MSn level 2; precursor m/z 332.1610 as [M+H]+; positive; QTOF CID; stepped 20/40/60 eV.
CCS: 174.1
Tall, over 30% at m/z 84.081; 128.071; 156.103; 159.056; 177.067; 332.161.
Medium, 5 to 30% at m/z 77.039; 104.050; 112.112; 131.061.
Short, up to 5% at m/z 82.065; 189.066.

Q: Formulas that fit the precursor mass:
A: C17H21N3O4 (+1.6 ppm), C14H22FN3O5 (-1.9 ppm), C12H21F4N3O3 (+5.5 ppm), C12H27FNO6P (-6.9 ppm), C10H26FN5O2S2 (+7.6 ppm); 43 CHNOPSFCl formulas within 10 ppm
Q: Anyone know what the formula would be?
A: C17H21N3O4
Q: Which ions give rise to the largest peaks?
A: 177.067 C9H9N2O2+; 159.056 C9H7N2O+; 156.103 C8H14NO2+; 128.071 C6H10NO2+; 84.081 C5H10N+
Q: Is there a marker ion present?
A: 84.081 = tetrahydropyridinium (piperidine type)
Q: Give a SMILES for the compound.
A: CCOC(=O)N1CCC(OC(=O)c2cn3ccc(C)cc3n2)CC1
